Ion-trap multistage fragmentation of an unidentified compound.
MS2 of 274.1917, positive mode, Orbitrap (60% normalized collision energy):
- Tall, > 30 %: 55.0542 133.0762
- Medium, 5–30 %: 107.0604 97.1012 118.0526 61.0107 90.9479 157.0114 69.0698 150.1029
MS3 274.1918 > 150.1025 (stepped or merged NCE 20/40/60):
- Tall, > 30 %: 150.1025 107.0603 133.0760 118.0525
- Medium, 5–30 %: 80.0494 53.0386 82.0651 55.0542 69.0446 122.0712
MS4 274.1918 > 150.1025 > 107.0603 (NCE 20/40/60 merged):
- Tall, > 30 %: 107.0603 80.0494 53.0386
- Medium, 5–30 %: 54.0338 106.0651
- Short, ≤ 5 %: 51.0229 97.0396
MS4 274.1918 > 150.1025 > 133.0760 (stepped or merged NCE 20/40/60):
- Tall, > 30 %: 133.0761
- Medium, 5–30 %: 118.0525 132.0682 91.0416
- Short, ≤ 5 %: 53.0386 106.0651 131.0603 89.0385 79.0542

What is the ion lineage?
C16H24N3O+ -(C8H12O)-> C8H12N3+ -(C2H5N)-> C6H7N2+
C16H24N3O+ -(C8H12O)-> C8H12N3+ -(H3N)-> C8H9N2+
What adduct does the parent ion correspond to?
[M+H]+
State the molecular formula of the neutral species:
C16H23N3O
SMILES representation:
CC1(C)CCC(C(=O)NC2(c3ncccn3)CCC2)C1
